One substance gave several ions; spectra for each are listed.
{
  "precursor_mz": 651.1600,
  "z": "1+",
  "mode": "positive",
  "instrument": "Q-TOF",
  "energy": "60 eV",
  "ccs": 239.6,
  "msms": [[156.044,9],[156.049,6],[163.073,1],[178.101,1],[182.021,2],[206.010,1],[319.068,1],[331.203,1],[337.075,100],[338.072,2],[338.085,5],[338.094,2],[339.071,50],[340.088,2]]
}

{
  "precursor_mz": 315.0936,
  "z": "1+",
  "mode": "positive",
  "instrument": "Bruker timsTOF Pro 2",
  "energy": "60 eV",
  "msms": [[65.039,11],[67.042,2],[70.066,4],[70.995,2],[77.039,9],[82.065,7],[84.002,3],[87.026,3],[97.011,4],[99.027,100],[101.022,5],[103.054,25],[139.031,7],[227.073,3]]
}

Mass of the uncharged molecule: 314.0854 from 651.1600 as [2M+Na]+; 314.0863 from 315.0936 as [M+H]+.
FORMULA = C14H19ClN2O2S
FRAGMENTS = from the [M+H]+ precursor, 139.031 C8H8Cl+, 103.054 C8H7+, 99.027 C5H7S+, 77.039 C6H5+, 65.039 C5H5+
SMILES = O=C(NCCc1ccccc1Cl)NCC1(O)CCSC1
